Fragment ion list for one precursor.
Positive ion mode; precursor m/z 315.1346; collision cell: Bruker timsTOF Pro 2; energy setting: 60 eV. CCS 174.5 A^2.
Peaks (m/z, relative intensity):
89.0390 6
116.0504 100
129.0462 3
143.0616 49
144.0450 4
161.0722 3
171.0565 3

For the [M+H]+ case the neutral comes to 315.1346 - 1.0073 = 314.1273 Da.
Mass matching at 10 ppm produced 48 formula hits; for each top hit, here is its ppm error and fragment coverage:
C10H18N8O2S -0.1 ppm, 98%
C17H18N2O4 +2.1 ppm, 100%
C11H19N6O3P +5.4 ppm, 98%
C15H15FN6O -5.8 ppm, 100%
Parsimony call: C17H18N2O4 (+2.1 ppm, RDBE 10) beats C15H15FN6O, which covers the fragments equally but needs more heteroatom kinds.
Fragment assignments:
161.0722 C9H9N2O+, loss of C8H10O3
144.0450 C9H6NO+, loss of C8H13NO3
143.0616 C9H7N2+, loss of C8H12O4
Conclusion: ethyl 4-[(2R)-oxolane-2-amido]quinoline-2-carboxylate, C17H18N2O4, CCOC(=O)c1cc(NC(=O)C2CCCO2)c2ccccc2n1.
